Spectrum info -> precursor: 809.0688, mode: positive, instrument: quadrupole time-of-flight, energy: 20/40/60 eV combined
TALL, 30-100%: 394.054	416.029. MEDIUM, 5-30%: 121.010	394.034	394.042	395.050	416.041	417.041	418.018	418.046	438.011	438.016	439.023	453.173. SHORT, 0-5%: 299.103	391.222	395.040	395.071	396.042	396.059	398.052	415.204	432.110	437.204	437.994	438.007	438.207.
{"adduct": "[2M+Na]+", "formula": "C17H13F2N3O2S2", "precursor_ion": "C34H26F4N6NaO4S4+", "groups": "sulfonamide; benzene ring; aryl fluoride", "smiles": "c1(NS(=O)(=O)c2c(F)cccc2F)nnc(C2(c3ccccc3)CC2)s1", "name": "2,6-difluoro-N-[5-(1-phenylcyclopropyl)-1,3,4-thiadiazol-2-yl]benzene-1-sulfonamide"}
